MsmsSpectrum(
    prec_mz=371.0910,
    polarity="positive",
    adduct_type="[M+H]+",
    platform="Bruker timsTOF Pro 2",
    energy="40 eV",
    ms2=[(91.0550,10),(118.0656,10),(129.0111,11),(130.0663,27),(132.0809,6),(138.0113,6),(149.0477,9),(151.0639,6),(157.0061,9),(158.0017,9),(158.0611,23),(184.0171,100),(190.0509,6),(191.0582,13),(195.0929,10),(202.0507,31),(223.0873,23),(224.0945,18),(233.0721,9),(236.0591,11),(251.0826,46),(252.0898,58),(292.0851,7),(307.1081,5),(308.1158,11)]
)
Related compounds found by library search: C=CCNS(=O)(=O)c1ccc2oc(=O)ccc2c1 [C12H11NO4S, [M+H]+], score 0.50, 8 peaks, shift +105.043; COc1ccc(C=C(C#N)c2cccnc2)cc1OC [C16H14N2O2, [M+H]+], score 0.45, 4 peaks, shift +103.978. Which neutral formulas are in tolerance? C10H17Cl2FN8O2 (+0.5 ppm), C18H15ClN4O3 (+1.2 ppm), C16H11F5N4O (-4.3 ppm), C16H19FN2O3S2 (+4.4 ppm); 162 CHNOPSFCl formulas within 10 ppm. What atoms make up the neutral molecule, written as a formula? C18H15ClN4O3. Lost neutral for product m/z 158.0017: C12H11N3O. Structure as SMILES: Cc1cccc(-n2cc(C(=O)Nc3cc4c(cc3Cl)OCCO4)nn2)c1.
